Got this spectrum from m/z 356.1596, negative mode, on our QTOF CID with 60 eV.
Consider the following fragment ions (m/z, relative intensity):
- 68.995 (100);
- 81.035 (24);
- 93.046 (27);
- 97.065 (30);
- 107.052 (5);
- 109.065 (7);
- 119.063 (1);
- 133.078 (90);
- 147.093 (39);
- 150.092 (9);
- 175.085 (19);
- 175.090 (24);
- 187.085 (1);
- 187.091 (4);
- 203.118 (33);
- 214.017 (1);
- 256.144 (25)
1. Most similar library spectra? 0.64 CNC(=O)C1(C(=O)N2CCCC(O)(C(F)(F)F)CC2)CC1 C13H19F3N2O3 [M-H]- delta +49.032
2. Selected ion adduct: [M-H]-
3. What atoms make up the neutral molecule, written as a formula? C17H22F3N3O2
4. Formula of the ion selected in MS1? C17H21F3N3O2-
5. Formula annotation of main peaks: 256.144 C15H18N3O-, 150.092 C9H12NO-, 147.093 C9H11N2-, 133.078 C8H9N2-, 97.065 C6H9O-, 93.046 C5H5N2-, 81.035 C5H5O-, 68.995 CF3-
6. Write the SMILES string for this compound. CC1CN(c2ccccn2)CC1C(=O)NC1(C(F)(F)F)CCOCC1
